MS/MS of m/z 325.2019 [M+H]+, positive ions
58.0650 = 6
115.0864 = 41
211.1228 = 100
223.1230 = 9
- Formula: C19H24N4O
- Fragment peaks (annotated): 223.1230 C15H15N2+; 211.1228 C14H15N2+; 115.0864 C5H11N2O+
- Which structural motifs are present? amide, tertiary amine, benzene ring, pyrazole
- Give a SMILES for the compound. CCNC(=O)CN1CC=C(c2cnn(-c3ccc(C)cc3)c2)CC1
- Instrument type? Orbitrap ID-X
- Collision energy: NCE 20
